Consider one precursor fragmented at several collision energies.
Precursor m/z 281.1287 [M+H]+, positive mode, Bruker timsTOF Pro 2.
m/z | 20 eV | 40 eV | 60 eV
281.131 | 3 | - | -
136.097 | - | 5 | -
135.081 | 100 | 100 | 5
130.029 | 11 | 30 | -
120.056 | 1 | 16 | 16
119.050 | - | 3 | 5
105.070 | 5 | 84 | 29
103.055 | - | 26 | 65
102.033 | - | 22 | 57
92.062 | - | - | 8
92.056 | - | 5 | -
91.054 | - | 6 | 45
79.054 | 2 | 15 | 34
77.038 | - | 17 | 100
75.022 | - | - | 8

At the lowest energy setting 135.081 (C9H11O+) is the base peak; at the highest, 77.038 (C6H5+) is.
Q: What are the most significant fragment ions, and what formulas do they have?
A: 135.081 C9H11O+; 130.029 C8H4NO+; 120.056 C8H8O+; 105.070 C8H9+; 103.055 C8H7+; 102.033 C7H4N+; 91.054 C7H7+; 79.054 C6H7+
Q: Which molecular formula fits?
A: C17H16N2O2
Q: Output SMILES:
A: COc1ccc(CCNC(=O)c2ccc(C#N)cc2)cc1
